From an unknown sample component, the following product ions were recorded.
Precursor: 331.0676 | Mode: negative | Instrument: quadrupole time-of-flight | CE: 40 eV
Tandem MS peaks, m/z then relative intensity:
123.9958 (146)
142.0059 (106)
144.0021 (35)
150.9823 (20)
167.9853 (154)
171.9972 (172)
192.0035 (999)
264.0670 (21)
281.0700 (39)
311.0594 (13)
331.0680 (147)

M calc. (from [M-H]-): 331.0676 + 1.0073 = 332.0749 Da
Elemental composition C14H15ClF2N2O3 (+2.9 ppm, RDBE 7), picked from 90 formulas within 10 ppm.
Explaining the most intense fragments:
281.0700 C13H14ClN2O3-, loss of CF2
192.0035 C7H5ClF2NO-, loss of C7H9NO2
171.9972 C7H4ClFNO-, loss of C7H10FNO2
167.9853 C7H3ClNO2-, loss of C7H11F2NO
142.0059 C6H5ClNO-, loss of C8H9F2NO2
123.9958 C6H3ClN-, loss of C8H11F2NO3
Suggested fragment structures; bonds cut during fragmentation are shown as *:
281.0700 *Oc1cc(NC(=O)CN2CCCCC2=O)ccc1Cl
192.0035 *Nc1ccc(Cl)c(OC(F)F)c1
167.9853 *Oc1cc(NC(*)=O)ccc1Cl
142.0059 *Nc1ccc(Cl)c(O*)c1
Spectrum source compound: O=C(CN1CCCCC1=O)Nc1ccc(Cl)c(OC(F)F)c1, C14H15ClF2N2O3.
